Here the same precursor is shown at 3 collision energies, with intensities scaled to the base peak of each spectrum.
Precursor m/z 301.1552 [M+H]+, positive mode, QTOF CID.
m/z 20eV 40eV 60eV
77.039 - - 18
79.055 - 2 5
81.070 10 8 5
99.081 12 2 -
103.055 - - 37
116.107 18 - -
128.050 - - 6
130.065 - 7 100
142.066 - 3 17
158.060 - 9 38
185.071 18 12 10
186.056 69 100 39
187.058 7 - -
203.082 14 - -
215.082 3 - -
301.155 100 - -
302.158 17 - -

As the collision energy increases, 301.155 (C17H21N2O3+) gives way to 130.065 (C9H8N+) as the dominant ion.
Q: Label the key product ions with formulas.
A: 203.082 C11H11N2O2+, 186.056 C11H8NO2+, 185.071 C11H9N2O+, 158.060 C10H8NO+, 142.066 C10H8N+, 130.065 C9H8N+, 116.107 C6H14NO+, 99.081 C6H11O+
Q: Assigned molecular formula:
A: C17H20N2O3
Q: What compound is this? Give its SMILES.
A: Oc1c(C(=O)NC2CCCOCC2)cnc2c(C)cccc12
